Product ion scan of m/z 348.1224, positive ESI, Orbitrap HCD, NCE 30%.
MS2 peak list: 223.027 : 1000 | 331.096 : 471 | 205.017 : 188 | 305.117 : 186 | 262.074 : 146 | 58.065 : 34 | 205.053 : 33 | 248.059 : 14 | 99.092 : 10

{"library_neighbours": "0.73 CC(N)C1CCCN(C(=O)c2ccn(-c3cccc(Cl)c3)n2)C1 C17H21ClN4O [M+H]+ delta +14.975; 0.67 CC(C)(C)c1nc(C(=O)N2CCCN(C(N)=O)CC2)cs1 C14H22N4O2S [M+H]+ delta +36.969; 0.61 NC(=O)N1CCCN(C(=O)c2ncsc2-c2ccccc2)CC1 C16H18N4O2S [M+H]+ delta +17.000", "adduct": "[M+H]+", "formula": "C16H18ClN5O2", "groups": "amide; urea; benzene ring; pyrazole; aryl chloride", "smiles": "C(N)(=O)N1CCCN(C(=O)c2ccn(-c3ccc(Cl)cc3)n2)CC1"}
